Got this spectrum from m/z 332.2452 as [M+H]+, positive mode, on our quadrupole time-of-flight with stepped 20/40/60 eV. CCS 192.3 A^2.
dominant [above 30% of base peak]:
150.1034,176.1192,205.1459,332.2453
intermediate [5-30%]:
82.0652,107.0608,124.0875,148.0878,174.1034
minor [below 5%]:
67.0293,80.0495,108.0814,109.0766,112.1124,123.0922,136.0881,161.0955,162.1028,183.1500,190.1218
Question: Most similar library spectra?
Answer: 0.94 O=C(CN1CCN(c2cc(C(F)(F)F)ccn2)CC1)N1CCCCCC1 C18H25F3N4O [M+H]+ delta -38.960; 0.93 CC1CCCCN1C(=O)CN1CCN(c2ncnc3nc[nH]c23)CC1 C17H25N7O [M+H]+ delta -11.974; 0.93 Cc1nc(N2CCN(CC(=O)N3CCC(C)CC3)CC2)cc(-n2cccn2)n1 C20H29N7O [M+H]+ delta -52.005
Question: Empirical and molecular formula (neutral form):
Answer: C18H29N5O
Question: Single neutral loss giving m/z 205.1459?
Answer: C7H13NO
Question: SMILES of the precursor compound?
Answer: Cc1cc(C)nc(N2CCN(CC(=O)N3CCCCC3C)CC2)n1
